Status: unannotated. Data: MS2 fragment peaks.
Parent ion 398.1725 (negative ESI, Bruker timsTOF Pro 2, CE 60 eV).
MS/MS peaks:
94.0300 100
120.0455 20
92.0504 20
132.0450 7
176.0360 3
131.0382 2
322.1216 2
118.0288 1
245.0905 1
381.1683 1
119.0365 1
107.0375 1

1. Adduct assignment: [M-H]-
2. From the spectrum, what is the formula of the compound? C21H25N3O5
3. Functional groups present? amide; methoxy; benzene ring; pyridine; morpholine
4. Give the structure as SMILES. COCCn1cc(C(=O)Nc2cccc(C(=O)N3CCOCC3)c2C)ccc1=O
